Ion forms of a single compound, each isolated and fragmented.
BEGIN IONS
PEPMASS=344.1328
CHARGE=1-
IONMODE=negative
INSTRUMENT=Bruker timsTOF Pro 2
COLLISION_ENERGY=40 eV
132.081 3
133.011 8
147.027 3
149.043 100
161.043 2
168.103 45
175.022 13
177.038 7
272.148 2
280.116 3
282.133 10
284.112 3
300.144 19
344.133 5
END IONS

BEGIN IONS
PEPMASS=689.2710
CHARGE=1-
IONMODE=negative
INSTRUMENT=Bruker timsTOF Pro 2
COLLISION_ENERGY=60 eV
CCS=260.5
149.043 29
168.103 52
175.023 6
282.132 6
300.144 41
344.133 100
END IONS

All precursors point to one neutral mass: 345.1401 from 344.1328 as [M-H]-, 345.1391 from 689.2710 as [2M-H]-.
Q: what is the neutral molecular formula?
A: C19H23NO3S
Q: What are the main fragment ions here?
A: from the [M-H]- precursor, 300.144 C18H22NOS-, 282.133 C18H20NS-, 175.022 C10H7OS-, 168.103 C9H14NO2-, 149.043 C9H9S-
Q: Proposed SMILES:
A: O=C(O)C1CCN(C(=O)C2CCSc3ccccc32)C2CCCC12
